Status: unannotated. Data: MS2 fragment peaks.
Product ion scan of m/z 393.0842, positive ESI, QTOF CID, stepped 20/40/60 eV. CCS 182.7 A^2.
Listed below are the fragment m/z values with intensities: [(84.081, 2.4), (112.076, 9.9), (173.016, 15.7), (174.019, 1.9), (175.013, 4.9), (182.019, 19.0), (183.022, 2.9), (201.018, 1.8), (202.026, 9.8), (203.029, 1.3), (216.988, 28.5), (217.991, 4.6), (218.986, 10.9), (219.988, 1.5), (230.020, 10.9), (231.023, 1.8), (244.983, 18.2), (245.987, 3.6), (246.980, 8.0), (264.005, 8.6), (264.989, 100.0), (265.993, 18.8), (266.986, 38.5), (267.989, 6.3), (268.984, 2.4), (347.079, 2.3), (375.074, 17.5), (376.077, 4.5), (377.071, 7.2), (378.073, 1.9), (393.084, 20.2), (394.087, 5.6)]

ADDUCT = [M+H]+
NEUTRAL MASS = 392.0762
PRECURSOR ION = C19H19ClFN2O2S+
FRAGMENTS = 375.074 C19H17ClFN2OS+; 264.989 C13H7ClFOS+; 264.005 C13H8ClFNS+; 112.076 C6H10NO+
NEUTRAL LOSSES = H2O (water) to 375.074
DIAGNOSTIC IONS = 84.081 = tetrahydropyridinium (piperidine type)
FORMULA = C19H18ClFN2O2S
RDBE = 11
GROUPS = amide; lactam; benzene ring; aryl fluoride; aryl chloride
SMILES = O=C1NCCC(C)C1NC(=O)c1c(F)cccc1Sc1ccc(Cl)cc1
